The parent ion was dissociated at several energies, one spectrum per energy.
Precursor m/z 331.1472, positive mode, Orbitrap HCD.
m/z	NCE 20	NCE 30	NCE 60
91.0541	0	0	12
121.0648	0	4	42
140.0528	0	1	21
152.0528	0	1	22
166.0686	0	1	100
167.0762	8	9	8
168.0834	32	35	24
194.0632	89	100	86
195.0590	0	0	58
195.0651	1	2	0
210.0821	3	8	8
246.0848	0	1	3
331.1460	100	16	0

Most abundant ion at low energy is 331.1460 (C18H23N2O2S+); at high energy it is 166.0686 (C9H12NS+).
- Ion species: [M+H]+
- Fragment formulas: 195.0590 C9H11N2OS+; 194.0632 C10H12NOS+; 168.0834 C9H14NS+; 166.0686 C9H12NS+; 152.0528 C8H10NS+; 140.0528 C7H10NS+; 121.0648 C8H9O+; 91.0541 C7H7+
- What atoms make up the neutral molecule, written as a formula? C18H22N2O2S
- Which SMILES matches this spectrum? CCN1CCCc2cc(C(=O)NCc3cccc(OC)c3)sc21
- Which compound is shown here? 7-ETHYL-N-[(3-METHOXYPHENYL)METHYL]-4H,5H,6H,7H-THIENO[2,3-B]PYRIDINE-2-CARBOXAMIDE
